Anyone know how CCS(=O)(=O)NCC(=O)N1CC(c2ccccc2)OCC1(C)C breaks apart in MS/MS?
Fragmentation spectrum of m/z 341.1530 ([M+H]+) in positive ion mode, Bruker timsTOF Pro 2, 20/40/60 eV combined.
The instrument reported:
m/z 77.039 (38)[C6H5+] m/z 91.055 (36)[C7H7+] m/z 103.055 (202)[C8H7+] m/z 120.081 (1000)[C8H10N+] m/z 122.027 (60)[C3H8NO2S+] m/z 142.066 (34)[C10H8N+] m/z 269.096 (360)[C12H17N2O3S+] m/z 341.153 (47)[C16H25N2O4S+]
